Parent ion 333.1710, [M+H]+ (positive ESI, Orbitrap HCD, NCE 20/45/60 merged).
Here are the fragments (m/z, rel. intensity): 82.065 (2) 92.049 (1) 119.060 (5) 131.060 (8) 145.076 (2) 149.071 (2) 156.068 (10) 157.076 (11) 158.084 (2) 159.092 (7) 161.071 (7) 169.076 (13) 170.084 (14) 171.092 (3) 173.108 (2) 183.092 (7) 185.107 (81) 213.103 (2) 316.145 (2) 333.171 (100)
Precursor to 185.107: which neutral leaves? C8H8N2O. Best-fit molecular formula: C20H20N4O. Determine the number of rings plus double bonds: 13. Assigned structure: Cc1ccc2oc(N3CCC(c4nc5ccccc5[nH]4)CC3)nc2c1.
